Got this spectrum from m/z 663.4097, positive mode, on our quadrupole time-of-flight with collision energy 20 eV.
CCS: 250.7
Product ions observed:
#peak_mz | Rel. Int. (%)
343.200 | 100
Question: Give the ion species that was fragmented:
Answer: [2M+Na]+
Question: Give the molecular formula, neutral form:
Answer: C18H28N2O3
Question: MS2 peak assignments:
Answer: 343.200 C18H28N2NaO3+
